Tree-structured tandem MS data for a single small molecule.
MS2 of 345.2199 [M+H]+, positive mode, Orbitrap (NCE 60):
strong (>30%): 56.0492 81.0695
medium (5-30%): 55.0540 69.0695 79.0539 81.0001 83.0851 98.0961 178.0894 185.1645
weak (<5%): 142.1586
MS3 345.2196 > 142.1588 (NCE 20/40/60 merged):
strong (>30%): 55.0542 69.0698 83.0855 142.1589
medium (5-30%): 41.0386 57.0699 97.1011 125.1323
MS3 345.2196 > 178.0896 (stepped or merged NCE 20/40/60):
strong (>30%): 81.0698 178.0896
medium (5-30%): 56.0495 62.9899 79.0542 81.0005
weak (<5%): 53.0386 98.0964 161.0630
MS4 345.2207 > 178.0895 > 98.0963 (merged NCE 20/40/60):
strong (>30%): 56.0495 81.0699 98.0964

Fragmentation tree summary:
C17H33N2O3S+ -(C8H13NO3S)-> C9H20N+
C17H33N2O3S+ -(C10H17NO)-> C7H16NO2S+ -(CH4O2S)-> C6H12N+
formula: C17H32N2O3S
smiles: CC1CCCCC1CCNC(=O)NC1CCCC(S(C)(=O)=O)C1
